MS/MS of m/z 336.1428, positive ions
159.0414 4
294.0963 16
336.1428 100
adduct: [M+H]+
neutral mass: 335.1358
formula: C16H16F3N5
precursor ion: C16H17F3N5+
fragments: 294.0963 C13H11F3N5+; 159.0414 C8H6F3+
neutral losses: C3H6 (propene) to 294.0963
rdbe: 10
class: Purines and purine derivatives
smiles: CC(C)n1cnc2c(NCc3cccc(C(F)(F)F)c3)ncnc21
name: Longdaysin
instrument: Orbitrap ID-X
collision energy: 20% (normalized)
